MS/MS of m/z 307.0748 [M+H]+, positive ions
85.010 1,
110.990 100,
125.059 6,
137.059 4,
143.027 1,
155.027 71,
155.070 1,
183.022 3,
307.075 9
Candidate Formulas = C14H14N2O4S (+0.3 ppm), C15H7FN6O (+3.2 ppm), C16H16Cl2N2 (-5.0 ppm); 40 CHNOPSFCl formulas within 5 ppm
Formula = C14H14N2O4S
Fragments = 155.027 C6H7N2OS+; 137.059 C8H9O2+; 125.059 C7H9O2+; 110.990 C5H3OS+
Groups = amide; methoxy; benzene ring; thiophene
Smiles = COc1ccccc1OCC(=O)NNC(=O)c1cccs1
Instrument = Orbitrap ID-X
Collision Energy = NCE 15
